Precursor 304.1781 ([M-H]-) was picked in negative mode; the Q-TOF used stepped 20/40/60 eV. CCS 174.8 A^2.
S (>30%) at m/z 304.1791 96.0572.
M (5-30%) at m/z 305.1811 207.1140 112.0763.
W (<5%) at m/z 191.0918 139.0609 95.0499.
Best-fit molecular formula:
C15H23N5O2
Identify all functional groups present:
amide
2D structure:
Cc1n[nH]c(CC(=O)NC2CC(NC(=O)C3CCCC3)C2)n1
